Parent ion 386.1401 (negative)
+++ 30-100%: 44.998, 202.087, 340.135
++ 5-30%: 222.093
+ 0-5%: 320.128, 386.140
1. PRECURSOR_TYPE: [M+HCOO]-
2. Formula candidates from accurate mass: C12H21F6NO3 (-2.0 ppm), C20H20FNO3 (-2.4 ppm), C15H23N3O4S (+2.8 ppm), C18H19F4NO (+4.7 ppm); 28 CHNOPSFCl formulas within 5 ppm
3. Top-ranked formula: C20H20FNO3
4. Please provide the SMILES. c1cccc(F)c1CCC(=O)NCC(C)(O)c1cc2ccccc2o1
5. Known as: N-[2-(1-benzofuran-2-yl)-2-hydroxypropyl]-3-(2-fluorophenyl)propanamide
6. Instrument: Orbitrap ID-X
7. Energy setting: NCE 15%
